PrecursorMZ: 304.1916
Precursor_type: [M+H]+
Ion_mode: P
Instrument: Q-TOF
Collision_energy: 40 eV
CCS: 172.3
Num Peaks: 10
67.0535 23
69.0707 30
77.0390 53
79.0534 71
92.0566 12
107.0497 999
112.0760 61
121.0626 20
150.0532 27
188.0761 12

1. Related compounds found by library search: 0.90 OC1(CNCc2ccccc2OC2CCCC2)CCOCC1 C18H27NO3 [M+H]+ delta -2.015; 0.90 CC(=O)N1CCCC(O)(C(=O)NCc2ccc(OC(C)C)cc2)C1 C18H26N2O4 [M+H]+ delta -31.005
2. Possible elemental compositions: C15H26FNO4 (-0.9 ppm), C18H25NO3 (+2.9 ppm), C13H26ClN5O (+5.7 ppm), C13H25F4NO2 (+7.2 ppm), C11H22FN7O2 (+8.0 ppm); 12 CHNOPSFCl formulas within 10 ppm
3. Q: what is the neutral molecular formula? C18H25NO3
4. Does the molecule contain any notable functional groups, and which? amide, alcohol, benzene ring
5. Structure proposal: CC(O)(C(=O)NCc1ccc(OC2CCCC2)cc1)C1CC1
